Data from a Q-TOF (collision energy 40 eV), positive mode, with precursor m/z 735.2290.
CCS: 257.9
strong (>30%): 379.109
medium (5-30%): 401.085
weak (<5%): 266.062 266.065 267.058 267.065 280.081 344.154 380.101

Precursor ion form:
[2M+Na]+
Suggest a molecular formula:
C16H18F2N2O5
Which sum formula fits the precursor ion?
C32H36F4N4NaO10+
